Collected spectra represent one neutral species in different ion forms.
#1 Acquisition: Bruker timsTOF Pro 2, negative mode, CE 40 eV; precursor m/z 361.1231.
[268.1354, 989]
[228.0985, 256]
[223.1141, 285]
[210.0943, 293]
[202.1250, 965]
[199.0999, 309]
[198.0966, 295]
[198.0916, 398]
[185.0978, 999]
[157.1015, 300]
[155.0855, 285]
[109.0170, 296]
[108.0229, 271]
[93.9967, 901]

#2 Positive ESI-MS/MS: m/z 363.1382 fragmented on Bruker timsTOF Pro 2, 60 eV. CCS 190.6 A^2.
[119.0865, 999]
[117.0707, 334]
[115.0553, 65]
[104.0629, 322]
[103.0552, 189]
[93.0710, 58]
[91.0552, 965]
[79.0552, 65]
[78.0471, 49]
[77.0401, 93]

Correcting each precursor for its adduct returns 362.1304 from 361.1231 as [M-H]-, 362.1309 from 363.1382 as [M+H]+.
Molecular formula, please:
C18H22N2O4S
Fragmentation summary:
from the [M+H]+ precursor, 119.0865 C9H11+, 117.0707 C9H9+, 104.0629 C8H8+, 103.0552 C8H7+, 91.0552 C7H7+
Inferred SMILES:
C(C)c1ccc(CN(C(=O)c2coc(S(=O)(=O)NC)c2)C2CC2)cc1
Can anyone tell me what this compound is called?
N-cyclopropyl-N-[(4-ethylphenyl)methyl]-5-(methylsulfamoyl)furan-3-carboxamide
